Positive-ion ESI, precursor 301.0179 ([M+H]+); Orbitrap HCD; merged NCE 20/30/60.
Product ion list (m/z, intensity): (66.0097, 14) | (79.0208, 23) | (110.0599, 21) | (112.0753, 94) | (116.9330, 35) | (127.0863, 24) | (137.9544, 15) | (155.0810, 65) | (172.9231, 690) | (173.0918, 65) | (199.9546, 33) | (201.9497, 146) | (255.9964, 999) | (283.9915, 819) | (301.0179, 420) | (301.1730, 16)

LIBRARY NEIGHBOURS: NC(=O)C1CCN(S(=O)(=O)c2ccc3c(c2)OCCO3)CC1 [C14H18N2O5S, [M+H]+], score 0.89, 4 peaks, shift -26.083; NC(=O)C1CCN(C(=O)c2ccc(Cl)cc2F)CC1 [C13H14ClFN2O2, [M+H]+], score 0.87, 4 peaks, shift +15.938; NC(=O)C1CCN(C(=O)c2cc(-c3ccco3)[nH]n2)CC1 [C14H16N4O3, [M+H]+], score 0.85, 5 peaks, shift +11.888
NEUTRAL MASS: 300.0110
FORMULA: C11H13BrN2O3
NEUTRAL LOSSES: H3N (ammonia) to 283.9915; CH3NO (formamide (or NH3 + CO)) to 255.9964
NAME: 1-(5-bromo-2-furoyl)-4-piperidinecarboxamide
SMILES: c1(Br)ccc(C(=O)N2CCC(C(N)=O)CC2)o1
